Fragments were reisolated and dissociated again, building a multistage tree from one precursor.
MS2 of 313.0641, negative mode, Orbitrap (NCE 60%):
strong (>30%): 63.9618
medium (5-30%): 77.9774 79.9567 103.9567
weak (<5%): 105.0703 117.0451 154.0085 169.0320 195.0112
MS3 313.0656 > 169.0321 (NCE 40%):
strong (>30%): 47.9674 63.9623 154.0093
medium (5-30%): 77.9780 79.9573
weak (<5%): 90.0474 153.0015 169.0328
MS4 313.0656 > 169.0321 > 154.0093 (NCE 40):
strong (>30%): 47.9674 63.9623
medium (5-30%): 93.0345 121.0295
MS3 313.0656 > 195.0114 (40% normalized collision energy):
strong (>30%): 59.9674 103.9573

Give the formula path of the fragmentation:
C16H13N2O3S- -(C8H4N2O)-> C8H9O2S- -(CH3)-> C7H6O2S-
C16H13N2O3S- -(C7H6N2)-> C9H7O3S-
1. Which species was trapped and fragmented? [M-H]-
2. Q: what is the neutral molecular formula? C16H14N2O3S
3. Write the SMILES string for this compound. N#Cc1ccc(NC(=O)CS(=O)(=O)Cc2ccccc2)cc1
